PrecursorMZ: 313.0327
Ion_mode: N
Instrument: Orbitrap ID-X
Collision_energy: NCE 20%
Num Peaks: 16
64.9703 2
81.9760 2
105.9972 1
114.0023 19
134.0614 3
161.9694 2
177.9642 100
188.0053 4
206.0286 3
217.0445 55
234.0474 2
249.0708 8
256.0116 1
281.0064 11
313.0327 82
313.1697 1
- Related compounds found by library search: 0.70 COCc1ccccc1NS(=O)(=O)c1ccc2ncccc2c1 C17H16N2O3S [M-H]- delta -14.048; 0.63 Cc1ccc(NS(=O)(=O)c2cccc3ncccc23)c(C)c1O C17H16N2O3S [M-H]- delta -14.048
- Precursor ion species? [M-H]-
- Possible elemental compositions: C12H14N2O4S2 (+1.5 ppm), C9H7FN6O6 (-3.6 ppm), C7H15ClN6O2S2 (+4.2 ppm); 44 CHNOPSFCl formulas within 5 ppm
- What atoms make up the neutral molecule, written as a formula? C12H14N2O4S2
- What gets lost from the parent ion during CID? CH4O (methanol) to 281.0064
- Candidate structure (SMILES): CCN(c1cccc(O)c1)S(=O)(=O)c1csnc1OC
